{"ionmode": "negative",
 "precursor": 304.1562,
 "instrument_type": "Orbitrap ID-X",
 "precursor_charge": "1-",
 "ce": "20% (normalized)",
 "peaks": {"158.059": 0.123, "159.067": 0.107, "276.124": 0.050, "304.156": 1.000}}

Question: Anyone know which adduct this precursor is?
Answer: [M-H]-
Question: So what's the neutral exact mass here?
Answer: 305.1640
Question: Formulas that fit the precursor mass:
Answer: C10H23N7O2S (+0.3 ppm), C14H24FNO5 (-1.2 ppm), C18H19N5 (-1.9 ppm), C15H25F2NOS (+3.2 ppm), C15H28FNS2 (-4.1 ppm); 7 CHNOPSFCl formulas within 5 ppm
Question: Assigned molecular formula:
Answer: C18H19N5
Question: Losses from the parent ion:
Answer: C2H4 (ethylene) to 276.124
Question: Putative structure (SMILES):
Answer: c1cc(NCc2ccc(C3CCC3)nc2)cc(-c2ncn[nH]2)c1
